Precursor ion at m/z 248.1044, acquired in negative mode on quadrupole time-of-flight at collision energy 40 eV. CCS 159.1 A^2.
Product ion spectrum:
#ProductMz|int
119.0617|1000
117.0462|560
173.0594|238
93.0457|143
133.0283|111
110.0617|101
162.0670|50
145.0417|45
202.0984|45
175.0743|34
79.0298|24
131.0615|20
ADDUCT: [M-H]-
NEUTRAL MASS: 249.1113
FRAGMENTS: 202.0984 C11H12N3O-, 162.0670 C8H8N3O-, 145.0417 C8H5N2O-, 119.0617 C7H7N2-, 117.0462 C7H5N2-, 93.0457 C5H5N2-
FORMULA: C12H15N3O3
SMILES: c1(C(=O)NC(CC)C(=O)O)cncnc1C1CC1
